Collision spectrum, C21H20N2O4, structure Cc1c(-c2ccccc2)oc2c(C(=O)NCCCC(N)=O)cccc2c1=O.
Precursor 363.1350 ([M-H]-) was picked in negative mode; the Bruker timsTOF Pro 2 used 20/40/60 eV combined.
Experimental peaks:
m/z (Th):
363.1343 209.0600 235.0762 207.0812 127.0511 84.0459
Int.:
100 72 49 21 14 4
CCS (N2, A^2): 187.9
